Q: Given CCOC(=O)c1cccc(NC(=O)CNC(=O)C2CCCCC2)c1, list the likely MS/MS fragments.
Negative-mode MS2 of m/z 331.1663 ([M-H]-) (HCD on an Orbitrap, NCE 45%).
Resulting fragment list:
[91.0421, 4.4] C6H5N-
[135.0316, 21.7] C7H5NO2-
[138.0915, 2.6] C8H12NO-
[149.0710, 2.1] C8H9N2O-
[164.0706, 100.0] C9H10NO2-
[166.0863, 33.9] C9H12NO2-
[221.0919, 50.8] C11H13N2O3-
